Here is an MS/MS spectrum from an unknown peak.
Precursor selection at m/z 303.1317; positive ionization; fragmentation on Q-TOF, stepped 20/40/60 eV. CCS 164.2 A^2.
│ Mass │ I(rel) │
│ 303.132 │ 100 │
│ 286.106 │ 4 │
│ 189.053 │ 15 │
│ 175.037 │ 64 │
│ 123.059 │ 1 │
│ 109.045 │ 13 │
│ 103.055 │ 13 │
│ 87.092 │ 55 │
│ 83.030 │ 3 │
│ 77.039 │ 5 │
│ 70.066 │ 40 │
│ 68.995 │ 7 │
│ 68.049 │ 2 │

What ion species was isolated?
[M+H]+
MolecularFormula:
C14H17F3N2O2
What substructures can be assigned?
amide, primary amine, benzene ring, pyrrolidine, trifluoromethyl
Structure, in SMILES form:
NC1CCN(C(=O)CCc2ccc(OC(F)(F)F)cc2)C1
Identify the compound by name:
1-[(3R)-3-aminopyrrolidin-1-yl]-3-[4-(trifluoromethoxy)phenyl]propan-1-one
